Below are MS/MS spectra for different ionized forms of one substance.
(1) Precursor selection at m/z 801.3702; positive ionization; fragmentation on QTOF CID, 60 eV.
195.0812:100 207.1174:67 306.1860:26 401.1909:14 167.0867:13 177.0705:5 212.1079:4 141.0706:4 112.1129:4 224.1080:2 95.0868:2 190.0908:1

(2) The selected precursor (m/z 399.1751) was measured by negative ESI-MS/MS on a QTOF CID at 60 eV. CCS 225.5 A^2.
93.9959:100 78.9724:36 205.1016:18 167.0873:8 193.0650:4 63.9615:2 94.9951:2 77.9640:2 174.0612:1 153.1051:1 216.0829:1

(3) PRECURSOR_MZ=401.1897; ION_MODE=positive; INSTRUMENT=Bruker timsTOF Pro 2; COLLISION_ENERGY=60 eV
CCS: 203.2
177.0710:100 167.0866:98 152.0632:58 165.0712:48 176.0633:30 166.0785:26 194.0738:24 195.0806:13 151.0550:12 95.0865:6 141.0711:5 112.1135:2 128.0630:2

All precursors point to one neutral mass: 400.1815 from 801.3702 as [2M+H]+, 400.1824 from 399.1751 as [M-H]-, 400.1824 from 401.1897 as [M+H]+.
Question: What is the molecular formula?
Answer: C22H28N2O3S
Question: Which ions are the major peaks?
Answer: from the [M-H]- precursor, 205.1016 C8H17N2O2S-, 193.0650 C6H13N2O3S-, 167.0873 C13H11-, 93.9959 CH4NO2S-, 78.9724 HNO2S-
Question: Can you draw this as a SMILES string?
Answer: CS(=O)(=O)NC1CCCCC1CNC(=O)C1CC1c1ccc2ccccc2c1
